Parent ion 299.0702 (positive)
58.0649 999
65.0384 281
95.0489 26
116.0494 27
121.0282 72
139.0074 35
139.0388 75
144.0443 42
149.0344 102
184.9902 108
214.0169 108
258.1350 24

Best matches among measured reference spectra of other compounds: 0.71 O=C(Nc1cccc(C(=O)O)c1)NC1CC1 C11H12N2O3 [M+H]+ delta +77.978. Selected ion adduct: [M+H]+. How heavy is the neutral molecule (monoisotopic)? 298.0623. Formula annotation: C12H14N2O5S. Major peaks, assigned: 214.0169 C8H8NO4S+; 184.9902 C7H5O4S+; 121.0282 C7H5O2+; 58.0649 C3H8N+. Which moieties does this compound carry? carboxylic acid, amide, sulfonamide, benzene ring. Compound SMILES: O=C(CNS(=O)(=O)c1ccc(C(=O)O)cc1)NC1CC1. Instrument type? Orbitrap ID-X, MSn scans merged into one pseudo-MS2. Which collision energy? merged NCE 15/20/40/60.
